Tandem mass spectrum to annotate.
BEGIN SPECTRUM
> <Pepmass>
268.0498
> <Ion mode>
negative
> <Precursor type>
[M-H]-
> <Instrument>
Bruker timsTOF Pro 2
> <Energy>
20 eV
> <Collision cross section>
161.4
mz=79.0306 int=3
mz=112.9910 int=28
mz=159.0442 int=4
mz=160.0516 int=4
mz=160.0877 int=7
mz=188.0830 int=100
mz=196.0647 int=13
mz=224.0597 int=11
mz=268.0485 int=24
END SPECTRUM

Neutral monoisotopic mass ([M-H]-): 268.0498 + 1.0073 = 269.0571 Da
Elemental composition C11H12ClN3O3 (+1.3 ppm, RDBE 7), picked from 27 formulas within 10 ppm.
Product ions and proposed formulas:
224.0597 C10H11ClN3O-, loss of carbon dioxide (CO2)
196.0647 C9H11ClN3-, loss of C2O3
188.0830 C10H10N3O-, loss of CHClO2
160.0877 C9H10N3-, loss of C2HClO3
160.0516 C8H6N3O-, loss of C3H5ClO2
112.9910 C4H2ClN2-, loss of C7H9NO3
Record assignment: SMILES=O=C(NC1(C(=O)O)CCCC1)c1ncncc1Cl; formula=C11H12ClN3O3
